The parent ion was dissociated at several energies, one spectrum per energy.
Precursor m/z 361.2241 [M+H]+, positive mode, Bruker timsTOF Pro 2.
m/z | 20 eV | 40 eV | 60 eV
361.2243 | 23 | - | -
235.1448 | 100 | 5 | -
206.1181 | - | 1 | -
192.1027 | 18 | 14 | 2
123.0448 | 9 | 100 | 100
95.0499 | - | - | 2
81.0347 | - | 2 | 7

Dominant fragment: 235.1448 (C13H19N2O2+) at low energy, 123.0448 (C7H7O2+) at high energy.
For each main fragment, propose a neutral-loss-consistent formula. 235.1448 C13H19N2O2+; 192.1027 C11H14NO2+; 123.0448 C7H7O2+. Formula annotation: C19H28N4O3. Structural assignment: CCCCc1noc(CN2CCC(NC(=O)c3cc(C)oc3C)CC2)n1.
